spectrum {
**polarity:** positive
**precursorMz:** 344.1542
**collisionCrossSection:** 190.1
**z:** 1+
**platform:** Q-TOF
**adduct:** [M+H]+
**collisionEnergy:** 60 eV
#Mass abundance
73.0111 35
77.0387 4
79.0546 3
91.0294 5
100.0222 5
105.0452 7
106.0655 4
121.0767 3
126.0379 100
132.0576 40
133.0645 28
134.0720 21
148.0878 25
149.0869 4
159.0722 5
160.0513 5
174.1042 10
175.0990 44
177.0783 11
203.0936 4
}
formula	C17H21N5OS
precursor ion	C17H22N5OS+
fragments	175.0990 C9H11N4+; 134.0720 C7H8N3+; 126.0379 C6H8NS+
groups	amide; pyridine; pyrazole; thiazole
smiles	Cc1cc(C(=O)NC(C)c2ncc(C)s2)c2cnn(C(C)C)c2n1
